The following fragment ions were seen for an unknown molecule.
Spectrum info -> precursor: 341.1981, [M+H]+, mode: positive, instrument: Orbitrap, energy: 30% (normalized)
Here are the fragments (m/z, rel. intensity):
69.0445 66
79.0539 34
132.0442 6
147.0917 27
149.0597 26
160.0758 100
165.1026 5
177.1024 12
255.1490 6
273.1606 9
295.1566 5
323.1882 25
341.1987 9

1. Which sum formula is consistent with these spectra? C19H24N4O2
2. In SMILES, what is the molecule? O=C(NC1CC(Cn2cccn2)CC1O)c1ccc(C2CCC2)nc1
